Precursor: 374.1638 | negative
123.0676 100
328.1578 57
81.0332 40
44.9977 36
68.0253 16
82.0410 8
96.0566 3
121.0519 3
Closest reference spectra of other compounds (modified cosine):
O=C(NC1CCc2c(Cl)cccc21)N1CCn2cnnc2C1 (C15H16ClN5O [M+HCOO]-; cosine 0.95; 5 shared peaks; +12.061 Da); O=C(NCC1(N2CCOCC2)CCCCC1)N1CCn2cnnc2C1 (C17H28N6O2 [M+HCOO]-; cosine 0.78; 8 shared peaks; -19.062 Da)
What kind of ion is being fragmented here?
[M+HCOO]-
Mass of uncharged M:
329.1652
What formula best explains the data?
C17H20FN5O
Product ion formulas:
328.1578 C17H19FN5O-; 123.0676 C5H7N4-; 81.0332 C3H3N3-
Identify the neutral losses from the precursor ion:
CH2O2 (formic acid from the adduct) to 328.1578
Best-matching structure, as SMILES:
O=C(NCC1(Cc2ccc(F)cc2)CC1)N1CCn2ncnc2C1
Instrument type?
Orbitrap ID-X, MSn scans merged into one pseudo-MS2
CE:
NCE 15/20/40/60 merged
